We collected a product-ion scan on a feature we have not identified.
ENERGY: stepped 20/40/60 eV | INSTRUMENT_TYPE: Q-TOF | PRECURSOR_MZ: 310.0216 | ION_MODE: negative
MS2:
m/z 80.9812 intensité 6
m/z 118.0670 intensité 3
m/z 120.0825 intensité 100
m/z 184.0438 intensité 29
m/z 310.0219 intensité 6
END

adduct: [M-H]-
formula: C13H13NO4S2
smiles: Cc1ccc(NS(=O)(=O)c2cc(C(=O)O)cs2)cc1C
